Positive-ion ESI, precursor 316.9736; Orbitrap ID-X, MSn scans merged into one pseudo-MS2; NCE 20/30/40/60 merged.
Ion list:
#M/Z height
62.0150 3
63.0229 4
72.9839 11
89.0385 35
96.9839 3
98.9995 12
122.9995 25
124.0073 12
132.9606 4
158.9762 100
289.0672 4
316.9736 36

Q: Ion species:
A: [M+H]+
Q: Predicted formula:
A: C12H10Cl2N2S2
Q: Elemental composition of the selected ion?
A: C12H11Cl2N2S2+
Q: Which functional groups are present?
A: thioether; benzene ring; pyrimidine; aryl chloride
Q: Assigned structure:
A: c1(SC)nccc(SCc2ccc(Cl)cc2Cl)n1
